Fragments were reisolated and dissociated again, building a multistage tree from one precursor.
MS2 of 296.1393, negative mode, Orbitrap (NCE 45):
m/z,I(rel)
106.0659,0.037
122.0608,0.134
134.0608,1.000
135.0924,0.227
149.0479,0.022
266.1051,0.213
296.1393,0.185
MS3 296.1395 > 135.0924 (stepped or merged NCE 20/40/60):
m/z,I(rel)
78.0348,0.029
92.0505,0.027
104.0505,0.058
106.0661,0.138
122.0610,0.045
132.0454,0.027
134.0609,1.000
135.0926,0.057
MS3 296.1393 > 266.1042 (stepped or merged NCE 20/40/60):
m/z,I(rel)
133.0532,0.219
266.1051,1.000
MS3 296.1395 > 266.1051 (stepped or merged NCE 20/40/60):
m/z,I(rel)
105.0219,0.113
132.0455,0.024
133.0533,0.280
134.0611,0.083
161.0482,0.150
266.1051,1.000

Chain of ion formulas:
C17H18N3O2- -(C9H7NO2)-> C8H11N2-
C17H18N3O2- -(CH4N)-> C16H14N2O2-
C17H18N3O2- -(CH4N)-> C16H14N2O2-
Question: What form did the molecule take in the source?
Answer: [M-H]-
Question: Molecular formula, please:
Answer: C17H19N3O2
Question: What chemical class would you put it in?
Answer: Benzene and substituted derivatives / Anilides
Question: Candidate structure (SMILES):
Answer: c1(NC(=O)c2c[nH]c3c2C(=O)CCC3)ccc(CNC)cc1
